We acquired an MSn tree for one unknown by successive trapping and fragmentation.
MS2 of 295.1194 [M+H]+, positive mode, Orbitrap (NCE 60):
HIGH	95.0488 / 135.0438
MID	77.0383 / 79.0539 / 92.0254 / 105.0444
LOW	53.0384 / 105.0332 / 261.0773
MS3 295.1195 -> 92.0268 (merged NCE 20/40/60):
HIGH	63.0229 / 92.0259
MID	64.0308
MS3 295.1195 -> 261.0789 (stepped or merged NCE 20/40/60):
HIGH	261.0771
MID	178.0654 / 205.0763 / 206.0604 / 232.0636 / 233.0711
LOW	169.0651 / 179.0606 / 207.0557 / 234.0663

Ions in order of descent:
C16H15N4O2+ -(CH6O)-> C15H9N4O+
FORMULA: C16H14N4O2
SMILES: COc1ccccc1C(=O)Nc1cn[nH]c1-c1ccccn1
